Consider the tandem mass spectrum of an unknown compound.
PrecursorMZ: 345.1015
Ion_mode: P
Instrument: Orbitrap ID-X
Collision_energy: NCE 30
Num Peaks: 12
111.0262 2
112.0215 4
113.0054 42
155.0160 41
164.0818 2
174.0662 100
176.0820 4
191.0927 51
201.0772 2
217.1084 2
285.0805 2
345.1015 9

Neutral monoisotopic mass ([M+H]+): 345.1015 - 1.0073 = 344.0942 Da
Note: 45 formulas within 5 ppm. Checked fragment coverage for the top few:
C16H16N4O3S -0.3 ppm, 100%
C11H17ClN8OS +2.2 ppm, 100%
C10H17N8O2PS +2.7 ppm, 100%
Tie-break: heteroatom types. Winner C16H16N4O3S (-0.3 ppm, RDBE 11); runner-up C11H17ClN8OS needs more element kinds.
Main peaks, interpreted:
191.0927 C9H11N4O+, loss of C7H6O2S
176.0820 C9H10N3O+, loss of C7H7NO2S
174.0662 C9H8N3O+, loss of C7H9NO2S
155.0160 C7H7O2S+, loss of C9H10N4O
112.0215 C5H6NS+, loss of C11H11N3O3
Fragment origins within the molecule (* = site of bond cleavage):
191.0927 *NC(=O)c1cnc2cc(C)nn2c1C
176.0820 *C(=O)c1cnc2cc(C)nn2c1C
174.0662 *C(=O)c1cnc2cc(C)nn2c1C
155.0160 *C(CC(=O)O)c1cccs1
Structure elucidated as Cc1cc2ncc(C(=O)NC(CC(=O)O)c3cccs3)c(C)n2n1; its formula is C16H16N4O3S.
